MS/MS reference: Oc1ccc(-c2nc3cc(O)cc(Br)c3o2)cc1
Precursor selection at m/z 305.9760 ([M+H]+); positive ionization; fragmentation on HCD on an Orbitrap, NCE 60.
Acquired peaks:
mz	rel. int.	Annotation
158.944	999
120.044	922
227.058	674	C13H9NO3+
305.976	638	C13H9BrNO3+
130.949	575
186.939	562
199.063	361	C12H9NO2+
121.028	340
108.020	298
170.060	256
65.038	156	C5H5+
226.050	132	C13H8NO3+
